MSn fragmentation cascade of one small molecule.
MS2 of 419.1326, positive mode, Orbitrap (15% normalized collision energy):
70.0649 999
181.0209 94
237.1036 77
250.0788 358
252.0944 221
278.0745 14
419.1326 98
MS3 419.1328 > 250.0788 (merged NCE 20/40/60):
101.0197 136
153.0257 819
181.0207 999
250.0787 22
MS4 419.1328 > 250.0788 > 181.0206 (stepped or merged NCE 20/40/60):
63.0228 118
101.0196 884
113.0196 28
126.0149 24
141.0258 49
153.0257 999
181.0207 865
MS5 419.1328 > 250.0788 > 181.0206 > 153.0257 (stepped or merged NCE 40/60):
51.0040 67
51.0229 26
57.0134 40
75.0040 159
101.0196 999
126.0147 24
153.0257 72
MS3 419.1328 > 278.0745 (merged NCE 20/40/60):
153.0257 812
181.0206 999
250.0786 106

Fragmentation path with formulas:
C20H18F3N4O3+ -(C8H8FNO2)-> C12H10F2N3O+ -(C4H7N)-> C8H3F2N2O+ -(CO)-> C7H3F2N2+
1. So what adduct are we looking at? [M+H]+
2. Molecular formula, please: C20H17F3N4O3
3. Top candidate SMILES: COc1ccc(NC(=O)N2CCCC2c2nc(-c3ccc(F)cc3F)no2)cc1F
4. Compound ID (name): 2-[3-(2,4-difluorophenyl)-1,2,4-oxadiazol-5-yl]-N-(3-fluoro-4-methoxyphenyl)pyrrolidine-1-carboxamide
